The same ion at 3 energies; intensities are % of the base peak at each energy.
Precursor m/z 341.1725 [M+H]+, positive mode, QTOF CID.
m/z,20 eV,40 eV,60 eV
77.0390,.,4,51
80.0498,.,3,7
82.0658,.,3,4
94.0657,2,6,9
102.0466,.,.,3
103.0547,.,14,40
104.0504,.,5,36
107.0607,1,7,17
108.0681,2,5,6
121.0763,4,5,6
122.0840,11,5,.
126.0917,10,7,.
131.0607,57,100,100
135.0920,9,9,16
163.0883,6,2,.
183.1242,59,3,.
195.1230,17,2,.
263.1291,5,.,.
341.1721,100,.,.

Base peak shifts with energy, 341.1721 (C17H21N6O2+) first, then 131.0607 (C8H7N2+) at the top of the ramp.
1. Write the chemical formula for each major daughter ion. 195.1230 C9H15N4O+, 183.1242 C8H15N4O+, 131.0607 C8H7N2+, 126.0917 C7H12NO+, 122.0840 C7H10N2+, 107.0607 C6H7N2+, 77.0390 C6H5+
2. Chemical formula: C17H20N6O2
3. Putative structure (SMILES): c12ccccc1cnn2CC(=O)N1CC(OC)C(c2cn(C)nn2)C1
